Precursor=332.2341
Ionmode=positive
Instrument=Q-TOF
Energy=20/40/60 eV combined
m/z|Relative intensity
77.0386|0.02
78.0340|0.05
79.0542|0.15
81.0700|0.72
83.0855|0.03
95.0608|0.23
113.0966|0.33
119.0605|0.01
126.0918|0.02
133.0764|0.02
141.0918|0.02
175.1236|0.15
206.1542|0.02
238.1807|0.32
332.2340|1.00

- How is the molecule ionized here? [M+H]+
- Formula: C19H29N3O2
- Candidate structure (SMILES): COCC1(C(=O)NC2CCC(Nc3ccccn3)CC2)CCCC1
